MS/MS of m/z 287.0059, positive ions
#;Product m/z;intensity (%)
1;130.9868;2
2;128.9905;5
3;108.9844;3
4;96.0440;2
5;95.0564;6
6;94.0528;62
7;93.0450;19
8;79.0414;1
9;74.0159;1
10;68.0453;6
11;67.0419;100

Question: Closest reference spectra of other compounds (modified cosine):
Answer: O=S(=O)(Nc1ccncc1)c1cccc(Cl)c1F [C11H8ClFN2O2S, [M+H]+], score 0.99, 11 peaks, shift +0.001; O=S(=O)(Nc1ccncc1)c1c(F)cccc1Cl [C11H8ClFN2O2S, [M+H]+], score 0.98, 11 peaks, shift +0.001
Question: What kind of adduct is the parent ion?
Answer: [M+H]+
Question: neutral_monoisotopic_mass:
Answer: 285.9979
Question: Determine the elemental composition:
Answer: C11H8ClFN2O2S
Question: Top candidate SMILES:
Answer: O=S(=O)(Nc1ccncc1)c1cc(F)cc(Cl)c1
Question: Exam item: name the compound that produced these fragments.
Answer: 3-chloro-5-fluoro-N-(pyridin-4-yl)benzene-1-sulfonamide
Question: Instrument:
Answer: Bruker timsTOF Pro 2
Question: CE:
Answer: 60 eV
Question: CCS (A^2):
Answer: 163.4
